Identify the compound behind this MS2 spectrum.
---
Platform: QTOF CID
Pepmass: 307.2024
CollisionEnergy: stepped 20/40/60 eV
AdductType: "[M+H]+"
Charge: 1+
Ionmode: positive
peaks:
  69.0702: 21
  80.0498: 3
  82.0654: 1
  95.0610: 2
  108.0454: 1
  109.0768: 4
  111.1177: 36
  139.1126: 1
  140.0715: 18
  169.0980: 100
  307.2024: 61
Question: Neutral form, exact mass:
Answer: 306.1943
Question: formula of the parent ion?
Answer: C17H27N2O3+
Question: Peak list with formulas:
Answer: 169.0980 C8H13N2O2+, 111.1177 C8H15+, 69.0702 C5H9+
Question: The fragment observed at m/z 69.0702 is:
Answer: C5H9+
Question: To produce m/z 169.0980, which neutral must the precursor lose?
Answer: C9H14O
Question: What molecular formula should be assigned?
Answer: C17H26N2O3
Question: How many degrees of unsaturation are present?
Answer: 6
Question: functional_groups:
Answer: amide, methoxy
Question: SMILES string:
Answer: COCc1cc(C2CN(C(=O)C3CCCC(C)(C)C3)C2)no1
